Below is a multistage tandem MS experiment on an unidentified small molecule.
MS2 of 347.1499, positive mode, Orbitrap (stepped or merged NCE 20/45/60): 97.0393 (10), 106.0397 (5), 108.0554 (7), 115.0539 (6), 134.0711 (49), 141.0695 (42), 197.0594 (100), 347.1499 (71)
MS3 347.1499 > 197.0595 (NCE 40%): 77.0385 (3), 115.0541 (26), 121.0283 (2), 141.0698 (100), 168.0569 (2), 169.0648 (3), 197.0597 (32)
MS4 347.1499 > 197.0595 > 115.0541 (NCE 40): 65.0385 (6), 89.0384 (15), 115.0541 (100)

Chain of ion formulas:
C20H19N4O2+ -(C7H10N4)-> C13H9O2+
ADDUCT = [M+H]+
FORMULA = C20H18N4O2
SMILES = O=C(c1ccc(Oc2ccccc2)cc1)N1CC(Nc2ncccn2)C1
